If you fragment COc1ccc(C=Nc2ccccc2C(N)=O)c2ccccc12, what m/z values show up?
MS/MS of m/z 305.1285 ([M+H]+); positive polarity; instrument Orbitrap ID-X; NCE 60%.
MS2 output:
strong (>30%): 130.0285 [C8H4NO+] 217.0887 [C16H11N+] 244.0757 [C17H10NO+] 245.0836 [C17H11NO+] 256.0757 [C18H10NO+] 273.0787 [C18H11NO2+]
medium (5-30%): 120.0441 [C7H6NO+] 200.0705 272.0711 [C18H10NO2+] 288.1021 [C19H14NO2+]
